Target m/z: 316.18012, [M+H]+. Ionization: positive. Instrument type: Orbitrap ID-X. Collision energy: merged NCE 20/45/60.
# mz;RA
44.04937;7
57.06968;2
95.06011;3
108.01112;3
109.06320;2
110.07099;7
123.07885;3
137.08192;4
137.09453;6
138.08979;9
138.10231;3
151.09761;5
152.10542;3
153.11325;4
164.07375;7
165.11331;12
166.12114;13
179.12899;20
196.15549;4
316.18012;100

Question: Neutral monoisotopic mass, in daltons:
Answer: 315.1729
Question: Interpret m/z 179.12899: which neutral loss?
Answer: C4H11NO2S
Question: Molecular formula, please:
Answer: C13H25N5O2S
Question: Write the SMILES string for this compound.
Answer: C(C)CCS(=O)(=O)NCCNc1cc(NCC)nc(C)n1
